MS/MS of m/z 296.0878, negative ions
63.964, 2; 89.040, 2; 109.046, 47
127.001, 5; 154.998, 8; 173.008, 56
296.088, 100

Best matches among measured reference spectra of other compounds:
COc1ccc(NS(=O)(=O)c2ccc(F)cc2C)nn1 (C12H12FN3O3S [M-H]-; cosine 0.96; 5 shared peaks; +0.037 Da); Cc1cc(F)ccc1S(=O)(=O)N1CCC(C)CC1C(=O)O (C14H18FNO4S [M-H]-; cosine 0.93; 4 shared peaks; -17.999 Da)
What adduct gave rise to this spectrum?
[M-H]-
Formula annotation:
C13H16FN3O2S
What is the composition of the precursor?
C13H15FN3O2S-
For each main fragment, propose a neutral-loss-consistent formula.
173.008 C7H6FO2S-, 154.998 C7H4FOS-, 127.001 C6H4FS-, 109.046 C7H6F-
Molecular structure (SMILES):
Cn1nc(C)c(NS(=O)(=O)c2ccc(F)cc2C)c1C
MS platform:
Bruker timsTOF Pro 2
Energy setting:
stepped 20/40/60 eV
CCS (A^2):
162.8
